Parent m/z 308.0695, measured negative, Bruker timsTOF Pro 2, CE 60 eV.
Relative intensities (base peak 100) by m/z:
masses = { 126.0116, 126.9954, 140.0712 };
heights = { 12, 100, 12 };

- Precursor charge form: [M-H]-
- Monoisotopic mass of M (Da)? 309.0768
- Formula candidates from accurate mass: C15H16ClNO4 (0.0 ppm), C16H11F4NO (-2.9 ppm), C11H17F2N3OS2 (-4.3 ppm); 52 CHNOPSFCl formulas within 10 ppm
- Proposed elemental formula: C15H16ClNO4
- Which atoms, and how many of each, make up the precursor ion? C15H15ClNO4-
- Annotated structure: C1C2C(NC(=O)COc3ccc(Cl)cc3)CC(C(=O)O)C12
